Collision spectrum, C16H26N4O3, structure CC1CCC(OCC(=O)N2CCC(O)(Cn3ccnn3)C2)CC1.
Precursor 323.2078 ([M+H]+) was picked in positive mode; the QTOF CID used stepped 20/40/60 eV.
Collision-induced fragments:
# HIGH (>30%)
227.1144
# MID (5-30%)
82.0654, 100.0764, 128.0713, 169.1089, 323.2080
# LOW (<5%)
70.0651, 76.0398, 83.0495, 86.0604, 97.1018, 112.0759, 140.0715
